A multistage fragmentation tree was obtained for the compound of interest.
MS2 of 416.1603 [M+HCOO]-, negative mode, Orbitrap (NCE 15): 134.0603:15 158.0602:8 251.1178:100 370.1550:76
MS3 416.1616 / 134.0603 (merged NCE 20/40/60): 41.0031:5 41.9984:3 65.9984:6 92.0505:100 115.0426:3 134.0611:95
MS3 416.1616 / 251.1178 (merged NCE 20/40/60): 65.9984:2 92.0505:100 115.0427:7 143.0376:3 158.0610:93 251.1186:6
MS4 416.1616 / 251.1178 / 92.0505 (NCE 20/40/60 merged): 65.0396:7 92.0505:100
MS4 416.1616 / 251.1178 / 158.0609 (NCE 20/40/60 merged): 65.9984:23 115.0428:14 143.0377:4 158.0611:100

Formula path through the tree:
C24H22N3O4-, minus C16H14N2O3 gives C8H8NO-
C24H22N3O4-, minus C8H7NO3 gives C16H15N2O-, minus C10H9NO gives C6H6N-
C24H22N3O4-, minus C8H7NO3 gives C16H15N2O-, minus C6H7N gives C10H8NO-
1. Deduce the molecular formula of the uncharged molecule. C23H21N3O2
2. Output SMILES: CC1(CC(=O)Nc2ccccc2)Nc2ccccc2C(=O)N1c1ccccc1
